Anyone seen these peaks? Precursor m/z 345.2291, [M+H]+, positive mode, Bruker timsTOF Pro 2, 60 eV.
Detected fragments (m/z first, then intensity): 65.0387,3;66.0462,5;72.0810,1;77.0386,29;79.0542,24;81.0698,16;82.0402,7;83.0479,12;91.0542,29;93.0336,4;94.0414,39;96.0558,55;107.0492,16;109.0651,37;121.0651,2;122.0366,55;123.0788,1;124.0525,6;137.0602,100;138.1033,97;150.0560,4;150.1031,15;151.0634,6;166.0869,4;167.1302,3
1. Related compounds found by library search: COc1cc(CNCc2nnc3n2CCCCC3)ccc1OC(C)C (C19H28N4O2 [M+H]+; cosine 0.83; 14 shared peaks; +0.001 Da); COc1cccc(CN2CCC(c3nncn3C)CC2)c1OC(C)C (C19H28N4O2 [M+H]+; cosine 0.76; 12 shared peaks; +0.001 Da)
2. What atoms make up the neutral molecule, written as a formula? C19H28N4O2
3. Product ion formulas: 138.1033 C7H12N3+, 137.0602 C8H9O2+, 96.0558 C4H6N3+
4. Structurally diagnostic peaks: 91.0542 = benzyl/tropylium, 77.0386 = phenyl
5. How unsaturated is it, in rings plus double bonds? 8
6. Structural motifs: methoxy, secondary amine, benzene ring
7. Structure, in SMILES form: COc1cccc(CNCc2nnc3n2CCCCC3)c1OC(C)C
